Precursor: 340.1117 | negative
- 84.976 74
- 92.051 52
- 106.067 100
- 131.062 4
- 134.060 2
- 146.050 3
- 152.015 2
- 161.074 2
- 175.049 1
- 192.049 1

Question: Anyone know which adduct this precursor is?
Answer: [M-H]-
Question: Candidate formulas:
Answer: C18H19N3O2S (-2.4 ppm), C12H21ClF5NO2 (+2.6 ppm), C16H13F2N7 (-3.1 ppm), C13H14F3N7O (-6.5 ppm); 65 CHNOPSFCl formulas within 10 ppm
Question: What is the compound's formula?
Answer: C18H19N3O2S
Question: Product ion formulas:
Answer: 131.062 C8H7N2-, 106.067 C7H8N-, 92.051 C6H6N-, 84.976 C3HOS-
Question: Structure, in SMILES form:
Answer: c1ccc(C)cc1NC(=O)C1CSCN1C(=O)c1ccc(C)nc1
Question: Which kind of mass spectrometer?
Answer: Bruker timsTOF Pro 2
Question: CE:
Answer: 60 eV
Question: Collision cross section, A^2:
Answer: 184.8
